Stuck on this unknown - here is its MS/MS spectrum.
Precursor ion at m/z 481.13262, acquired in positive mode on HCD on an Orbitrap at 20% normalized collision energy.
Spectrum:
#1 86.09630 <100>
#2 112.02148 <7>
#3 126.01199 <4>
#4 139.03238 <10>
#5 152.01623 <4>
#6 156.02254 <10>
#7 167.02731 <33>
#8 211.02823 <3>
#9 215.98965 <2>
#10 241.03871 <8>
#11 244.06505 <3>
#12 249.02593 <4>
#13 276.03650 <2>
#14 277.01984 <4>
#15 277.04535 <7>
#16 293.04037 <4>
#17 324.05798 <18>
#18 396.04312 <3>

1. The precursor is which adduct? [M]+
2. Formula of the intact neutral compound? C19H25N6O5S2+
3. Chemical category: Organoheterocyclic compounds > Lactams > Beta lactams
4. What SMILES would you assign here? CON=C(C(=O)NC1C(=O)N2C(C(=O)O)=C(C[N+]3(C)CCCC3)CSC12)c1csc(N)n1
5. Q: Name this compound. cefepime
